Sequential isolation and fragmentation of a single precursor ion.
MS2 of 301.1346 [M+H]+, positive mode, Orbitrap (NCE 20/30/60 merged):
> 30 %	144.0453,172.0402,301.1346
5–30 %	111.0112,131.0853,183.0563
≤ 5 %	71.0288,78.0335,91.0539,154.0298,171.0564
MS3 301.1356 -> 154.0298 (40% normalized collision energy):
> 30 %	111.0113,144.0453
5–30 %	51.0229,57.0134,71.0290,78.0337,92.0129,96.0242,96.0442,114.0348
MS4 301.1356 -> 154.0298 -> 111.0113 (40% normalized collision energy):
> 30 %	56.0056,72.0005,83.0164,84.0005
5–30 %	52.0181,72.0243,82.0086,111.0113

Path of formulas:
C17H18FN2O2+ -(C10H13N)-> C7H5FNO2+ -(C2H3O)-> C5H2FNO+
{"formula": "C17H17FN2O2", "smiles": "COc1cnc(C(=O)N2CCC(c3ccccc3)C2)c(F)c1"}
